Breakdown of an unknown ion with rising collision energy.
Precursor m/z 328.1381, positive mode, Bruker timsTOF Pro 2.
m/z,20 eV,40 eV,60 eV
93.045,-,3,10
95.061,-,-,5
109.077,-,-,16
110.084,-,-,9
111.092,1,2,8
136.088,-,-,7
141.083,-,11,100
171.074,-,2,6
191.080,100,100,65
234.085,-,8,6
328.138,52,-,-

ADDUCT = [M+H]+
FRAGMENTS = 191.080 C8H10F3N2+
FORMULA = C14H16F3N5O
SMILES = n1ccnc(C)c1C(=O)NC(c1c(C)nn(C)c1C)C(F)(F)F
